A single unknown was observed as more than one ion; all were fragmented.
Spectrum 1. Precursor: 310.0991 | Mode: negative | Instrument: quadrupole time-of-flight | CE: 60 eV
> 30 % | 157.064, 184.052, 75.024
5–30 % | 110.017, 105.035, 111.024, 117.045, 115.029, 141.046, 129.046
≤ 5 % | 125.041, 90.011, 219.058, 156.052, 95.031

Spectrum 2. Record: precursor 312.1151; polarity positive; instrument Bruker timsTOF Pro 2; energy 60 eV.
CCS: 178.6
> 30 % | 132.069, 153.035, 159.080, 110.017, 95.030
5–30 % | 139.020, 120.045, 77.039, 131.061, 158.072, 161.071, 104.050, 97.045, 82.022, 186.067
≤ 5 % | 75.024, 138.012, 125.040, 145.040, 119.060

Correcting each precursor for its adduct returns 311.1064 from 310.0991 as [M-H]-, 311.1078 from 312.1151 as [M+H]+.
Q: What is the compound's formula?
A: C17H14FN3O2
Q: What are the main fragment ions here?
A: from the [M-H]- precursor, 184.052 C10H6N3O-, 141.046 C9H5N2-, 125.041 C7H6FO-, 105.035 C7H5O-, 75.024 C6H3-
Q: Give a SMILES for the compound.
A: COc1ccc(C(=O)Nc2ccc(-c3ncc[nH]3)cc2)c(F)c1
